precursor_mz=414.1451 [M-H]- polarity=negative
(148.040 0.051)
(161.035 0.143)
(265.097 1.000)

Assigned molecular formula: C24H21N3O4. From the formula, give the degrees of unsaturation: 16. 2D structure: O=C(NO)c1ccc(Cn2c(=O)n(CCc3ccccc3)c(=O)c3ccccc32)cc1. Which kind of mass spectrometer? Orbitrap ID-X. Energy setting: 30% (normalized).
